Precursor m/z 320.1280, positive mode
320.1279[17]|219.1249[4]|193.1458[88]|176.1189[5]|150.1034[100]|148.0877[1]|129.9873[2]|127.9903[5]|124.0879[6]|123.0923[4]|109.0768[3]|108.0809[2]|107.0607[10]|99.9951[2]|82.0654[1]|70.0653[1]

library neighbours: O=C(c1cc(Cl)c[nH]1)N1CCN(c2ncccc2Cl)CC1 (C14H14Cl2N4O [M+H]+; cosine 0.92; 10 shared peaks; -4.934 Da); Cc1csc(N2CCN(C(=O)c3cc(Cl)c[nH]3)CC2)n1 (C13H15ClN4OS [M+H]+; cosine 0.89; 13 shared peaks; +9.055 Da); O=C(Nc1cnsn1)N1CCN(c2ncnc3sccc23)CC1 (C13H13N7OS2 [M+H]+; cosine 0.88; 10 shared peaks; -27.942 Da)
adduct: [M+H]+
formula: C15H18ClN5O
fragments: 193.1458 C10H17N4+, 150.1034 C8H12N3+, 107.0607 C6H7N2+
groups: amide; piperazine; pyrimidine; aryl chloride
smiles: Cc1cc(C)nc(N2CCN(C(=O)c3cc(Cl)c[nH]3)CC2)n1
instrument: Bruker timsTOF Pro 2
collision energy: 20/40/60 eV combined
ccs: 176.8
